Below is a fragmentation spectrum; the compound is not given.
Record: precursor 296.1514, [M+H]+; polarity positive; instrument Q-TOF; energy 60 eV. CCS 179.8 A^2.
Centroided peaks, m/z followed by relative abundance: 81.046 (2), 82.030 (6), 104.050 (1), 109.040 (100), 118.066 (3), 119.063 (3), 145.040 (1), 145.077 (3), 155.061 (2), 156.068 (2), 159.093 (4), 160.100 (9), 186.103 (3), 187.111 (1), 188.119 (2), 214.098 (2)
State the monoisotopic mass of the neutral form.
295.1433
PRECURSOR_FORMULA:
C16H18N5O+
Major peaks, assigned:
159.093 C10H11N2+; 109.040 C5H5N2O+
Formula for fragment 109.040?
C5H5N2O+
Predicted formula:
C16H17N5O
Substructure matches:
amide, benzene ring, imidazole, pyrazole
Output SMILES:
Cc1nc(-c2cccc(NC(=O)c3cnn(C)c3)c2)[nH]c1C
